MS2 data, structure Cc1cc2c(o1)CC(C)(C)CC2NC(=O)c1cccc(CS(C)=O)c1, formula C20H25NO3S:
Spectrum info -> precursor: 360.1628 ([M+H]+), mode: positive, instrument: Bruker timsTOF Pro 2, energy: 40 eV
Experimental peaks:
strong (>30%): 118.041 [C8H6O+] 162.130 163.113 [C11H15O+]
medium (5-30%): 79.054 [C6H7+] 81.071 [C6H9+] 90.046 [C7H6+] 93.070 [C7H9+] 117.072 [C9H9+] 118.045 118.050 145.102 [C11H13+] 199.078
Ion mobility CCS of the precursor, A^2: 203.5
